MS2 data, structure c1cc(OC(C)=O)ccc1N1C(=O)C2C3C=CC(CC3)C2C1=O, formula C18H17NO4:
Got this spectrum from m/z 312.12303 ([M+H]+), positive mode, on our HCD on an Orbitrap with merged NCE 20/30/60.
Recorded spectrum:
strong (>30%): 270.11259 [C16H16NO3+] 190.04981 [C10H8NO3+] 312.12336 [C18H18NO4+]
medium (5-30%): 162.05473 [C9H8NO2+] 119.04887 [C8H7O+] 79.05383 [C6H7+] 107.08533 [C8H11+] 148.03900 [C8H6NO2+] 91.05392 [C7H7+]
weak (<5%): 43.01766 [C2H3O+] 232.06006 [C12H10NO4+] 109.06461 [C7H9O+]
